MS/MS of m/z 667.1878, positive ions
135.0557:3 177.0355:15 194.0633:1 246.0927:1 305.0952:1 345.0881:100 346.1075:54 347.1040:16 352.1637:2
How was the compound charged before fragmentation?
[2M+Na]+
What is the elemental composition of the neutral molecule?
C15H18N2O4S
What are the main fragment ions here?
345.0881 C15H18N2NaO4S+
Compound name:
3-[1-(5-cyano-2-methylbenzenesulfonyl)pyrrolidin-2-yl]propanoic acid
What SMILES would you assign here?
Cc1ccc(C#N)cc1S(=O)(=O)N1CCCC1CCC(=O)O
Instrument:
Bruker timsTOF Pro 2
CE:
stepped 20/40/60 eV
CCS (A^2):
243.3
